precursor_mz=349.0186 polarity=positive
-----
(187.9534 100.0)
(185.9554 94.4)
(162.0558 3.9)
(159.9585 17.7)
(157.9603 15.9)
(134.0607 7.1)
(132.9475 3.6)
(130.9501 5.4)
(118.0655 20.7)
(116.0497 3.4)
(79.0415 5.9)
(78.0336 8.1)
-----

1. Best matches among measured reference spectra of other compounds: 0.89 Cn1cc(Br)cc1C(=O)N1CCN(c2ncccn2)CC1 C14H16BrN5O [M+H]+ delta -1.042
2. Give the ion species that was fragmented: [M+H]+
3. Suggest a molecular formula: C15H13BrN2O3
4. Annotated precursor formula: C15H14BrN2O3+
5. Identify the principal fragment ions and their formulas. 185.9554 C6H5BrNO+; 157.9603 C5H5BrN+; 134.0607 C8H8NO+; 118.0655 C8H8N+; 78.0336 C5H4N+
6. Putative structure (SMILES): Cn1cc(Br)cc1C(=O)N1CC(C(=O)O)c2ccccc21
7. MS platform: Bruker timsTOF Pro 2
8. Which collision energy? 40 eV
9. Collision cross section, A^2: 167.6
